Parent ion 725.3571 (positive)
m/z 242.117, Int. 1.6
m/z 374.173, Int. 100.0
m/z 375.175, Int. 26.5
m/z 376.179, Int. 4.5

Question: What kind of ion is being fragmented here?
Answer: [2M+Na]+
Question: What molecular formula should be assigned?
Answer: C22H25NO3
Question: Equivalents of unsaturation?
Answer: 11
Question: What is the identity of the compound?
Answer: 2-{3-[(benzyloxy)methyl]pyrrolidine-1-carbonyl}-2,3-dihydro-1H-inden-2-ol
Question: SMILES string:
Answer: O=C(N1CCC(COCc2ccccc2)C1)C1(O)Cc2ccccc2C1
Question: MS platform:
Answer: Bruker timsTOF Pro 2
Question: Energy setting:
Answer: 40 eV
Question: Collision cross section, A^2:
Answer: 266.8
